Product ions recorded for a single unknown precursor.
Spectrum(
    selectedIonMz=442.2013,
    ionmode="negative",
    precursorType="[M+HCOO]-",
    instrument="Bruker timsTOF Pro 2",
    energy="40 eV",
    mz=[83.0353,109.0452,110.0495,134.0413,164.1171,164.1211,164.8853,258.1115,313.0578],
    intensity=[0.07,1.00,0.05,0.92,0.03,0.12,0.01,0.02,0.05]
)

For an [M+HCOO]- ion, the uncharged species has mass 442.2013 - 44.9982 = 397.2031 Da.
Mass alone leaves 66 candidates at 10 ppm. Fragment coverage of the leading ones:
C20H24FN7O +1.2 ppm, 97%
C15H24F5N7 +4.4 ppm, 97%
C20H27N7S -4.5 ppm, 97%
Fragment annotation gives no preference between C20H24FN7O and C15H24F5N7; C20H24FN7O is the formula (+1.2 ppm, RDBE 12).
Fragment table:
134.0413 C8H5FN-, loss of C13H20N6O3
109.0452 C7H6F-, loss of C14H19N7O3
83.0353 C2H3N4-, loss of C19H22FN3O3
Substructure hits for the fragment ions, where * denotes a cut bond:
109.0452 *Cc1ccc(F)cc1
83.0353 *n1nnnc1C
The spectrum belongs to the C20H24FN7O compound Cc1nnnn1C(Cc1ccc(F)cc1)C(=O)N1CCC(Cc2cnn(C)c2)C1.
